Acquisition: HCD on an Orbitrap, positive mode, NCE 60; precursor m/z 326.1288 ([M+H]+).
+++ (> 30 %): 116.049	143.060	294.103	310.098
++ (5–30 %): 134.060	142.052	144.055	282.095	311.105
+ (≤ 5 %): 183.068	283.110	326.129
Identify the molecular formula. C21H15N3O
Structure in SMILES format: COc1ccc2ccccc2c1-c1nnc2ccc3ccccc3n12
